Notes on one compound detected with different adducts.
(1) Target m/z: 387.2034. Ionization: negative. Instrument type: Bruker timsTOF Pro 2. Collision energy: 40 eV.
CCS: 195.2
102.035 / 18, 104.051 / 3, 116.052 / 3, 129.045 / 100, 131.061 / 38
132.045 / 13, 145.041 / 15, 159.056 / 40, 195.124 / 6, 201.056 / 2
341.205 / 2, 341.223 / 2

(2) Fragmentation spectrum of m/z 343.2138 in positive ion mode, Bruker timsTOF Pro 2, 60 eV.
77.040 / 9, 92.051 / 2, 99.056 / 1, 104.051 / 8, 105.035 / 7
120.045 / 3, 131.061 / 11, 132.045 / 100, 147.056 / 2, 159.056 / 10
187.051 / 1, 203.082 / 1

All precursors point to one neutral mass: 342.2052 from 387.2034 as [M+HCOO]-; 342.2065 from 343.2138 as [M+H]+.
1. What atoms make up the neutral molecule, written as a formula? C19H26N4O2
2. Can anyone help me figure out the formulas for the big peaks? from the [M+HCOO]- precursor, 159.056 C9H7N2O-; 145.041 C8H5N2O-; 131.061 C8H7N2-; 129.045 C8H5N2-
3. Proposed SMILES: CCC1CCCCN1CCNC(=O)Cn1ncc(=O)c2ccccc21
4. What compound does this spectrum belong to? N-[2-(2-ethylpiperidin-1-yl)ethyl]-2-(4-oxo-1,4-dihydrocinnolin-1-yl)acetamide
